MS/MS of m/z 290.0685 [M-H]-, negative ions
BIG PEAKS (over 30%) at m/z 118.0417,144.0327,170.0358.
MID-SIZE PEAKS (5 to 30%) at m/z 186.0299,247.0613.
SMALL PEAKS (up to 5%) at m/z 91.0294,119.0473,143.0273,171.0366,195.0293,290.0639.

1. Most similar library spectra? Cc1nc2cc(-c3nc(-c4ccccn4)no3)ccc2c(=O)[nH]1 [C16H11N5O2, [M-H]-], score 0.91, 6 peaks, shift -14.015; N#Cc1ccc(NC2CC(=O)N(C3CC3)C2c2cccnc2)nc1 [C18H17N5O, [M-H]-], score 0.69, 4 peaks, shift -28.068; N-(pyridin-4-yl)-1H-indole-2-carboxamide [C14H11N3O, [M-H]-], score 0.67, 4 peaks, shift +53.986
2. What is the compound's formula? C15H9N5O2
3. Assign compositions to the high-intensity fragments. 118.0417 C6H4N3-
4. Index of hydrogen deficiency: 14
5. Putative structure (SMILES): O=c1[nH]cnc2cc(-c3nc(-c4ccccn4)no3)ccc12
6. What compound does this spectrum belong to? 7-[3-(pyridin-2-yl)-1,2,4-oxadiazol-5-yl]-3,4-dihydroquinazolin-4-one
7. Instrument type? Bruker timsTOF Pro 2
8. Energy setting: 40 eV
9. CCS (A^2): 169.5
